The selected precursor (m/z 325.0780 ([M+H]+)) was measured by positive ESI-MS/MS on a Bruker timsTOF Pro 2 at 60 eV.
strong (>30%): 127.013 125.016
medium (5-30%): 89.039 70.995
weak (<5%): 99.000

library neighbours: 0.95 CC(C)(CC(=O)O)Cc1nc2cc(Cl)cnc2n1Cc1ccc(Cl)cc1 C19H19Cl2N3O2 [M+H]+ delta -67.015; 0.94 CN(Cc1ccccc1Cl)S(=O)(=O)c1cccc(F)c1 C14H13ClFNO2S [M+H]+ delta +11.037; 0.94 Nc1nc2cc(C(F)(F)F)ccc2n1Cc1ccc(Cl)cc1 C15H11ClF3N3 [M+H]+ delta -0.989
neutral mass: 324.0699
formula: C15H17ClN2O2S
smiles: CCOCC(=O)NCc1csc(Cc2ccc(Cl)cc2)n1
